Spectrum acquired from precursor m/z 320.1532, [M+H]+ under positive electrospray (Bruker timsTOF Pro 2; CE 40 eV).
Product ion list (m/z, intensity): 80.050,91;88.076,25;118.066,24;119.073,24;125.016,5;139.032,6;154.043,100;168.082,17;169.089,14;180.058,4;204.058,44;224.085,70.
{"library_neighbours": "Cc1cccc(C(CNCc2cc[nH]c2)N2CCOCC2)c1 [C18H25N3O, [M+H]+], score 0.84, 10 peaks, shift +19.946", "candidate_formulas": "C12H19F2N5O3 (+1.0 ppm), C15H21N5OS (-2.4 ppm), C17H22ClN3O (+2.5 ppm), C10H18F5N5O (+8.7 ppm), C18H25NS2 (+9.7 ppm); 33 CHNOPSFCl formulas within 10 ppm", "formula": "C17H22ClN3O", "fragments": "224.085 C12H15ClNO+, 154.043 C8H9ClN+, 80.050 C5H6N+", "diagnostic_ions": "125.016 = chlorobenzyl", "rdbe": "8", "groups": "secondary amine, tertiary amine, benzene ring, morpholine, aryl chloride", "smiles": "Clc1ccccc1C(CNCc1cc[nH]c1)N1CCOCC1"}
